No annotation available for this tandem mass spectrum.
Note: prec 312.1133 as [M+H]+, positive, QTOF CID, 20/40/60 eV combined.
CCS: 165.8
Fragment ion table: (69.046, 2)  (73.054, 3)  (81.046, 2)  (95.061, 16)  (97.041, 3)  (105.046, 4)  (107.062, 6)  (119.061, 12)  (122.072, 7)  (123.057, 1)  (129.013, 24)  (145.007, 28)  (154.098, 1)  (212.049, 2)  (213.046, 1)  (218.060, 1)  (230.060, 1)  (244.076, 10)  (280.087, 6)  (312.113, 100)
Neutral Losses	CH4O (methanol) to 280.087
Formula	C12H17N5O3S
Groups	methoxy; sulfonamide; pyrrolidine; imidazole; pyrazole
Smiles	COC1CC(c2ncc[nH]2)N(S(=O)(=O)c2cnn(C)c2)C1
